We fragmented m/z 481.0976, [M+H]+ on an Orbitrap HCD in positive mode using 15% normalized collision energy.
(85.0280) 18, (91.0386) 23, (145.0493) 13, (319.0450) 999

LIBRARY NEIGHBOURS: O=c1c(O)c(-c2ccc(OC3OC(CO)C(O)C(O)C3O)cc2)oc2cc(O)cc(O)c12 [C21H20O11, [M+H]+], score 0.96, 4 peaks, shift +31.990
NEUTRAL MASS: 480.0904
FORMULA: C21H20O13
PRECURSOR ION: C21H21O13+
CLASS: Flavonoid glycosides
SMILES: O=c1c(OC2OC(CO)C(O)C(O)C2O)c(-c2cc(O)c(O)c(O)c2)oc2cc(O)cc(O)c12
NAME: myricetin-3-O-hexoside
REPORTED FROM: Betula pubescens, Betula pendula and others
